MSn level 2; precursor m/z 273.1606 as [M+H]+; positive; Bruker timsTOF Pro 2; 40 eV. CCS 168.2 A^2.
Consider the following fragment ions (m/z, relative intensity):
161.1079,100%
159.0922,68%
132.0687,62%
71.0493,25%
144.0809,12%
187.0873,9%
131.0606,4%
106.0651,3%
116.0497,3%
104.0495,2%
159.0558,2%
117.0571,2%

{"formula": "C16H20N2O2", "smiles": "CCn1ccc2cc(NC(=O)CC3CCCO3)ccc21"}
